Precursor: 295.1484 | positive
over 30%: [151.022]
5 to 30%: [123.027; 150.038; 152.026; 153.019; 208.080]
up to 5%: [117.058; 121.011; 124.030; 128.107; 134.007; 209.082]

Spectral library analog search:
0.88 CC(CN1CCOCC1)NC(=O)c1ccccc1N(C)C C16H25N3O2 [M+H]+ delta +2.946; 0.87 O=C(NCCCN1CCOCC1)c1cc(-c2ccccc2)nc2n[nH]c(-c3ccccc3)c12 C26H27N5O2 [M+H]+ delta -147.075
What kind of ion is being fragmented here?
[M+H]+
Which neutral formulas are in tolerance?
C12H23FN2O3S (-0.7 ppm), C10H17F3N6O (-1.6 ppm), C15H22N2O2S (+3.1 ppm); 25 CHNOPSFCl formulas within 10 ppm
Formula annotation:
C15H22N2O2S
Fragment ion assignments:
208.080 C11H14NOS+; 151.022 C8H7OS+; 150.038 C8H8NS+; 128.107 C7H14NO+; 123.027 C7H7S+
Propose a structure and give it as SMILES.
CSc1ccccc1C(=O)NCC(C)N1CCOCC1
Record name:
2-(methylsulfanyl)-N-[2-(morpholin-4-yl)propyl]benzamide
Which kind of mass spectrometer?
Bruker timsTOF Pro 2
Which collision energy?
40 eV
CCS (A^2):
167.6
